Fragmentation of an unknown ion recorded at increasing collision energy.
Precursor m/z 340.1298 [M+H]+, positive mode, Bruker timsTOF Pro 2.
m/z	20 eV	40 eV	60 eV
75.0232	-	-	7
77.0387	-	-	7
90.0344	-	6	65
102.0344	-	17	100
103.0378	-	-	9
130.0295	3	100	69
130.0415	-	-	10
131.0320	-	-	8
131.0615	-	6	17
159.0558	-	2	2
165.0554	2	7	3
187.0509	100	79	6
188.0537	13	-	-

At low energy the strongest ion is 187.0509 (C10H7N2O2+), but at high energy 102.0344 (C7H4N+) outgrows it.
Which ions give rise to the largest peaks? 187.0509 C10H7N2O2+, 131.0615 C8H7N2+, 130.0295 C8H4NO+, 102.0344 C7H4N+, 90.0344 C6H4N+
Formula: C18H17N3O4
Structure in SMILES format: Cc1noc(-c2ccccc2C(=O)Nc2ccc(OCCO)cc2)n1
